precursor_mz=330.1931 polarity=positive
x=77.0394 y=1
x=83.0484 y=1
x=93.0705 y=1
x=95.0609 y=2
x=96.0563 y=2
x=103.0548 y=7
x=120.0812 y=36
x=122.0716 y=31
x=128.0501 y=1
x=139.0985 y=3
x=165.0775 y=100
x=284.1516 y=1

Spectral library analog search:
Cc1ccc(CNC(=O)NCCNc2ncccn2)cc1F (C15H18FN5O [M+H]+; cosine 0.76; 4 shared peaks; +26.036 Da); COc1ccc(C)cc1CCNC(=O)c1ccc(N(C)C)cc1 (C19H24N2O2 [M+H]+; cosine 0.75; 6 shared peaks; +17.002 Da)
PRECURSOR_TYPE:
[M+H]+
Possible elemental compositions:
C17H23N5O2 (+2.0 ppm), C11H25F2N5O4 (-5.0 ppm), C12H29FN3O4P (-6.5 ppm), C14H24F5N3 (-9.8 ppm); 26 CHNOPSFCl formulas within 10 ppm
Which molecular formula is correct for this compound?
C17H23N5O2
Propose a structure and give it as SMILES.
CCOC(CNC(=O)NC1CCc2ncnn2C1)c1ccccc1
Instrument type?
Bruker timsTOF Pro 2
CE:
40 eV
Collision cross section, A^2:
181.6
